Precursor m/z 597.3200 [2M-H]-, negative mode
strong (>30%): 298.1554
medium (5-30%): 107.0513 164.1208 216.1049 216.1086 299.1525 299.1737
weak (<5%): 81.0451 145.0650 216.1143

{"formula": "C17H21N3O2", "precursor_ion": "C34H41N6O4-", "smiles": "Oc1cccc(CC(=O)N2CCCC(n3cc(C)cn3)C2)c1", "name": "2-(3-hydroxyphenyl)-1-[3-(4-methyl-1H-pyrazol-1-yl)piperidin-1-yl]ethan-1-one", "instrument": "Bruker timsTOF Pro 2", "collision_energy": "60 eV", "ccs": "239.5"}
